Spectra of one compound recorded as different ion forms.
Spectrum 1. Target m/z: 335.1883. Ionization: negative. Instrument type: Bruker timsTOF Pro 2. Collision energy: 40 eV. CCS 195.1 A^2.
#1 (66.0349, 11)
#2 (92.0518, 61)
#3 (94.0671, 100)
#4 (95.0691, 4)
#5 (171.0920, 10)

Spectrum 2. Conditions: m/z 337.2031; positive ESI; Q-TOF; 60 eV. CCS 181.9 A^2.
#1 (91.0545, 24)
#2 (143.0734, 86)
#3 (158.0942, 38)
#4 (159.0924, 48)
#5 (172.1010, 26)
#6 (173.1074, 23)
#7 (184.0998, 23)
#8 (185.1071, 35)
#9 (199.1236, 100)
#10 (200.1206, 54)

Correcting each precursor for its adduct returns 336.1956 from 335.1883 as [M-H]-, 336.1958 from 337.2031 as [M+H]+.
Question: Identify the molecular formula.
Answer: C20H24N4O
Question: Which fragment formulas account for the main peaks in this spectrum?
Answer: from the [M+H]+ precursor, 200.1206 C12H14N3+; 199.1236 C13H15N2+; 185.1071 C12H13N2+; 172.1010 C11H12N2+; 159.0924 C10H11N2+
Question: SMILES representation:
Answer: Cc1cc(C)n(-c2ccc(C(C)NC(=O)C3(C#N)CCCC3)cc2)n1
